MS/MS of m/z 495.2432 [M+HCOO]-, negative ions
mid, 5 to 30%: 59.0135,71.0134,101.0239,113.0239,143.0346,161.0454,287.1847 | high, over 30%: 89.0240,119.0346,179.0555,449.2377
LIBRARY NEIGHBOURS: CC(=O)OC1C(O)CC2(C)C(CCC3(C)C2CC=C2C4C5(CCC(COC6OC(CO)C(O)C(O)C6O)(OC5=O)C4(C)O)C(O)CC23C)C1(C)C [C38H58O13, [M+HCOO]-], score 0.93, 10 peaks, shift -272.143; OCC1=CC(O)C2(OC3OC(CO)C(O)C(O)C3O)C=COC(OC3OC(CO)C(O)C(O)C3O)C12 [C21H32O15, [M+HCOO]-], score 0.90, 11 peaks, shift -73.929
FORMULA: C21H38O10
NEUTRAL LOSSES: CH2O2 (formic acid from the adduct) to 449.2377
CLASS: Terpene glycosides
NP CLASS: Terpenoids > Sesquiterpenoids > Eudesmane sesquiterpenoids
NAME: Dictamnoside D
SMILES: C(C)(C)(O)C1CCC2(CO)C(O)CCC(C)(O)C2C1OC1OC(CO)C(O)C(O)C1O
MAIN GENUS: Dictamnus
INSTRUMENT: Orbitrap ID-X
COLLISION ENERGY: 20% (normalized)
